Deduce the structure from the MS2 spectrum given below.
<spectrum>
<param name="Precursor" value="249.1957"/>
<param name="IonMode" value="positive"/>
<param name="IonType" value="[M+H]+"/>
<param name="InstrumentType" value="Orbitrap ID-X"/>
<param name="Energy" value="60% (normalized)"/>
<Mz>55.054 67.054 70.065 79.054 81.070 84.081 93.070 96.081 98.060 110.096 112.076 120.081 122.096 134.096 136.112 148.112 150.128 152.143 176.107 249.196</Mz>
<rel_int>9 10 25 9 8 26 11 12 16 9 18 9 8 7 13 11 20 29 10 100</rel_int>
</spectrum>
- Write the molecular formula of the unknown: C15H24N2O
- Name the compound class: Lupin alkaloids / Matrine alkaloids
- Can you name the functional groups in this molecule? lactam, tertiary amine, piperidine
- Putative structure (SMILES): C1CCC2C3C(CCCN13)CN1C(=O)CCCC21
